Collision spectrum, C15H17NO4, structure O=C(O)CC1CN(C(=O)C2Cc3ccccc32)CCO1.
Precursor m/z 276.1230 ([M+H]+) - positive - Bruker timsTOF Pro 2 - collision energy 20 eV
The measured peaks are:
85.0287[0.03]  88.0396[0.03]  103.0550[0.05]  105.0704[0.04]  128.0716[0.04]  131.0497[0.03]  144.0663[0.03]  164.1077[0.06]  188.1079[0.06]  192.1025[0.03]  212.1078[0.04]  216.1029[0.24]  230.1181[0.02]  248.1288[1.00]  258.1130[0.09]  276.1236[0.21]
